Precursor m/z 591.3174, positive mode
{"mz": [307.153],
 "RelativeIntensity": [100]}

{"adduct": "[2M+Na]+", "formula": "C16H20N4O", "precursor_ion": "C32H40N8NaO2+", "fragments": "307.153 C16H20N4NaO+", "rdbe": "9", "smiles": "Cc1ccccc1C1(C(=O)NC(C)c2nc[nH]n2)CCC1", "instrument": "Bruker timsTOF Pro 2", "collision_energy": "40 eV", "ccs": "241.3"}
